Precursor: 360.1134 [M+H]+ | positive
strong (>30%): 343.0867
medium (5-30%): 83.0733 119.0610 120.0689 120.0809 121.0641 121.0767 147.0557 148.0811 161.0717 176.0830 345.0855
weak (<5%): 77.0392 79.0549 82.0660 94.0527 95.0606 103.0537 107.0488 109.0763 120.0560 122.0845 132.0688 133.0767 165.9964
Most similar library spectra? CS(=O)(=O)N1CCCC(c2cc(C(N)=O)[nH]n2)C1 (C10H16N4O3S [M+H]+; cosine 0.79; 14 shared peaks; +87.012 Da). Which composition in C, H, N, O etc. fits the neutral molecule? C16H17N5O3S. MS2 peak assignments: 343.0867 C16H15N4O3S+; 176.0830 C9H10N3O+; 161.0717 C9H9N2O+; 147.0557 C8H7N2O+; 121.0767 C7H9N2+; 120.0689 C7H8N2+; 119.0610 C7H7N2+; 83.0733 C5H9N+. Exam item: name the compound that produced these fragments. 3-[1-(2-cyanobenzenesulfonyl)piperidin-3-yl]-1H-pyrazole-5-carboxamide. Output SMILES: c1cccc(C#N)c1S(=O)(=O)N1CCCC(c2cc(C(N)=O)[nH]n2)C1. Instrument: Bruker timsTOF Pro 2. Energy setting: 40 eV. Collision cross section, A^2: 176.3.
